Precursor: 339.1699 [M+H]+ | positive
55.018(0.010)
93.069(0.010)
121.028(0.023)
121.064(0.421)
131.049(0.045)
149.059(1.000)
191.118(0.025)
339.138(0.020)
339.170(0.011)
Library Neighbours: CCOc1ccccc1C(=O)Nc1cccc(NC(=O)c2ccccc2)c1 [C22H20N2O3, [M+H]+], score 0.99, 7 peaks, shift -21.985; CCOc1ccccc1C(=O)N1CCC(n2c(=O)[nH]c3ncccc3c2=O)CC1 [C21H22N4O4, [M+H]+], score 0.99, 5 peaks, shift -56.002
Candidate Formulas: C20H22N2O3 (-1.2 ppm), C15H25F3N2OS (-4.0 ppm), C13H27FN4OS2 (+4.7 ppm); 22 CHNOPSFCl formulas within 5 ppm
Formula: C20H22N2O3
Fragments: 149.059 C9H9O2+, 131.049 C9H7O+, 121.064 C8H9O+
Groups: amide, lactam, benzene ring
Smiles: CCOc1ccccc1C(=O)Nc1ccc(C)c(N2CCCC2=O)c1
Instrument: Orbitrap ID-X
Collision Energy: 30% (normalized)
